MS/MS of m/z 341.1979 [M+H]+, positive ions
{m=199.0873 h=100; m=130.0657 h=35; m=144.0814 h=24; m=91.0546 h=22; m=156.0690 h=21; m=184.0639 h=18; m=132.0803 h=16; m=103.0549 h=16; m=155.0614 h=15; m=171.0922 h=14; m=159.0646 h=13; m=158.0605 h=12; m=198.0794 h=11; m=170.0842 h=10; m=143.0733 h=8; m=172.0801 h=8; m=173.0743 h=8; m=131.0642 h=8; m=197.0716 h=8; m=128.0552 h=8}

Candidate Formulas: C19H24N4O2 (+2.1 ppm), C15H32O6S (-3.9 ppm), C13H26F2N4O4 (-4.7 ppm); 39 CHNOPSFCl formulas within 10 ppm
Formula: C19H24N4O2
Smiles: c1cccc(C)c1-n1ncc(C(=O)N2CC3OCCN(C)C3C2)c1C
Instrument: Bruker timsTOF Pro 2
Collision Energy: 60 eV
Ccs: 191.2
